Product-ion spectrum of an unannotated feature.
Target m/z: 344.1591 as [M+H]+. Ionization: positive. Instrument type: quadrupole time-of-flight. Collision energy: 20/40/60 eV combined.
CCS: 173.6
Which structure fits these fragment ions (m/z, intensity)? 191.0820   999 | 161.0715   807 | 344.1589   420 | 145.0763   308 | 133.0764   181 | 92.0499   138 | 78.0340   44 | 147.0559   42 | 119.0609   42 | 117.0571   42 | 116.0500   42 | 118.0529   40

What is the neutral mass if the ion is [M+H]+? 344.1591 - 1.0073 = 343.1518 Da.
formula_candidates=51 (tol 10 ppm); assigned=C16H20F3N3O2; error=+3.1 ppm; rdbe=7
So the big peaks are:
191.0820 C10H11N2O2+, loss of C6H10F3N
161.0715 C9H9N2O+, loss of C7H12F3NO
145.0763 C9H9N2+, loss of C7H12F3NO2
133.0764 C8H9N2+, loss of C8H12F3NO2
119.0609 C7H7N2+, loss of C9H14F3NO2
92.0499 C6H6N+, loss of C10H15F3N2O2
78.0340 C5H4N+, loss of C11H17F3N2O2
Substructures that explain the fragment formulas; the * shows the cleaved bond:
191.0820 *C(=O)c1cccnc1N1CCOCC1
161.0715 *c1cccnc1N1CCOCC1
78.0340 *c1cccnc1*
Best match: 4-{3-[3-(trifluoromethyl)piperidine-1-carbonyl]pyridin-2-yl}morpholine (C16H20F3N3O2), SMILES C1CC(C(F)(F)F)CN(C(=O)c2cccnc2N2CCOCC2)C1
